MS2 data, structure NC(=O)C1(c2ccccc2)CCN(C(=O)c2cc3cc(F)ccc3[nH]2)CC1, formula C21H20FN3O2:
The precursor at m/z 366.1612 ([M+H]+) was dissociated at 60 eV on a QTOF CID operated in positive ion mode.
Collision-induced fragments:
strong (>30%): 107.030 134.041 [C8H5FN+] 162.035 [C9H5FNO+]
medium (5-30%): 91.055 128.063 143.086 148.057 160.113
weak (<5%): 105.070 [C8H9+] 115.056 117.072 127.055
